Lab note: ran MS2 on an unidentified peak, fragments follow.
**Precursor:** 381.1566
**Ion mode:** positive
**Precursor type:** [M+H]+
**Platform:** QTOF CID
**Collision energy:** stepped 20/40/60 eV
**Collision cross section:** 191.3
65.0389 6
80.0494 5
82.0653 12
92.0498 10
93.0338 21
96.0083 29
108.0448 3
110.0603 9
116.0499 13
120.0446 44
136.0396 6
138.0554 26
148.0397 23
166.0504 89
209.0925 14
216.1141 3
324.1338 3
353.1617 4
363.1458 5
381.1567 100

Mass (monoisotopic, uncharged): 380.1485
Calculated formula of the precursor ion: C20H21N4O4+
Top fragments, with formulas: 209.0925 C10H13N2O3+, 166.0504 C8H8NO3+, 148.0397 C8H6NO2+, 138.0554 C7H8NO2+, 120.0446 C7H6NO+, 116.0499 C8H6N+, 96.0083 C4H2NO2+, 93.0338 C6H5O+
What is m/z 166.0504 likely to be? C8H8NO3+
Precursor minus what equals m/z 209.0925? C10H8N2O
Write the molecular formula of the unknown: C20H20N4O4
Total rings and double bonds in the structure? 13
Substructures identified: amide, lactam, nitrile, benzene ring, piperazine
What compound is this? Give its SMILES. N#Cc1ccc(CN2CCN(C(=O)c3ncoc3C3CCCO3)CC2=O)cc1
